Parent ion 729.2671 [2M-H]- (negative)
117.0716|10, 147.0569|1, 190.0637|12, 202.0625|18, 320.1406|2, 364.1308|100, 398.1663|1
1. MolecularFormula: C20H19N3O4
2. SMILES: Cn1c(=O)[nH]c2ccc(C(=O)N3CC(C(=O)O)C(c4ccccc4)C3)cc21
3. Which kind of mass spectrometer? Bruker timsTOF Pro 2
4. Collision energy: stepped 20/40/60 eV
5. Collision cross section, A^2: 259.1
